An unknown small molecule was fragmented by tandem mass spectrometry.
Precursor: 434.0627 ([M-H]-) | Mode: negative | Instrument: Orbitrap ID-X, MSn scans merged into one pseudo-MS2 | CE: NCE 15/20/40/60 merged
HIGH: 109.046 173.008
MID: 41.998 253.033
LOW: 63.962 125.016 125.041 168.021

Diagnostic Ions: 41.998 = cyanate
Formula: C21H19ClFNO4S
Groups: amide; sulfone; benzene ring; furan; aryl fluoride; aryl chloride
Smiles: Cc1cc(S(=O)(=O)C(CNC(=O)Cc2ccc(Cl)cc2)c2ccco2)ccc1F
